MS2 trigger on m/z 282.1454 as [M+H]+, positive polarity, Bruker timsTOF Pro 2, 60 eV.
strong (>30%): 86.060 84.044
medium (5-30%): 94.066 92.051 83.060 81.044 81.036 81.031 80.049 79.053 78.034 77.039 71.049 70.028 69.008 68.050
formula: C13H19N3O4
smiles: CCOC1CC(C(=O)N2CCOCC2c2ncon2)C1
